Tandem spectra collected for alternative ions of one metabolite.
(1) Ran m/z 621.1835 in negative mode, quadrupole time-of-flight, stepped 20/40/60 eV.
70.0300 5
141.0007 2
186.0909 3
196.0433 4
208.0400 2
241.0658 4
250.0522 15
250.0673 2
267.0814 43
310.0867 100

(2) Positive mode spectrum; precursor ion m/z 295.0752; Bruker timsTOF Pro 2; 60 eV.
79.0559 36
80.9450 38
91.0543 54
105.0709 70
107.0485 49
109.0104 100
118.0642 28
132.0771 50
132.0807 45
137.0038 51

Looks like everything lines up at 311.0954 from 621.1835 as [2M-H]-; 311.0945 from 295.0752 as [M+H-NH3]+ neutral.
formula: C13H17N3O4S
fragments: from the [2M-H]- precursor, 310.0867 C13H16N3O4S-; 196.0433 C9H10NO2S-; 70.0300 C3H4NO-
smiles: NC(=O)NC(=O)CCN1CCS(=O)(=O)c2ccccc2C1
